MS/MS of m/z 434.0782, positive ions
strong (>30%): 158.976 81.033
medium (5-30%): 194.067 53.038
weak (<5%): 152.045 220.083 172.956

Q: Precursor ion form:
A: [M+H]+
Q: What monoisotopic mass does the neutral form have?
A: 433.0708
Q: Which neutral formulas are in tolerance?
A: C19H17Cl2N5O3 (+0.2 ppm), C17H15F4N3O4S (-2.3 ppm), C21H7F4N7 (+2.3 ppm), C13H17ClF4N5O3P (+3.6 ppm), C14H16F5N3O5S (-5.0 ppm); 145 CHNOPSFCl formulas within 5 ppm
Q: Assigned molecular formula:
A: C19H17Cl2N5O3
Q: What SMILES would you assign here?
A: c1coc(CNc2nc3c(c(=O)n(C)c(=O)n3C)n2Cc2ccc(Cl)cc2Cl)c1
Q: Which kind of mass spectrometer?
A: Orbitrap ID-X
Q: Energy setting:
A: NCE 60%
